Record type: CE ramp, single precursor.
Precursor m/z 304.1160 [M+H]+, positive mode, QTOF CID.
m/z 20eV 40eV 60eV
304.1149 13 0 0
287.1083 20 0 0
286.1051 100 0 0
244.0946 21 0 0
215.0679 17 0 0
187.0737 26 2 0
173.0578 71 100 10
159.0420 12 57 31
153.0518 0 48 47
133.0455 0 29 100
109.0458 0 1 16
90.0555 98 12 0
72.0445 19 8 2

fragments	286.1051 C14H15F3NO2+; 244.0946 C12H13F3NO+; 215.0679 C11H10F3O+; 187.0737 C10H10F3+; 173.0578 C9H8F3+; 159.0420 C8H6F3+; 90.0555 C3H8NO2+; 72.0445 C3H6NO+
formula	C14H16F3NO3
smiles	CC(CC(=O)NCCC(=O)O)c1ccc(C(F)(F)F)cc1
